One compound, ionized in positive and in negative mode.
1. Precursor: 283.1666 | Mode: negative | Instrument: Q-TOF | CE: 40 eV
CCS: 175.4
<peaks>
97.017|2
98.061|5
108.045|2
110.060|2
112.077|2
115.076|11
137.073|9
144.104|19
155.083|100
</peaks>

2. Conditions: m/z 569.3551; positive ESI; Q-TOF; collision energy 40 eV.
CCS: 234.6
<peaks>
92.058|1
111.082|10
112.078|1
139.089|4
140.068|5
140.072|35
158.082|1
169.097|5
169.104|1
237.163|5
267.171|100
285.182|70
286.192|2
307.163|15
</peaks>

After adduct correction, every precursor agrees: 284.1739 from 283.1666 as [M-H]-, 284.1739 from 569.3551 as [2M+H]+.
Provide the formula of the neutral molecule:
C14H24N2O4
Peak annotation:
from the [M-H]- precursor, 155.083 C7H11N2O2-, 144.104 C7H14NO2-, 137.073 C7H9N2O-, 115.076 C6H11O2-, 98.061 C5H8NO-
Give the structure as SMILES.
CC(C)CC(CNC(=O)C1CCN(C)C(=O)C1)C(=O)O
Annotated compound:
4-methyl-2-{[(1-methyl-2-oxopiperidin-4-yl)formamido]methyl}pentanoic acid
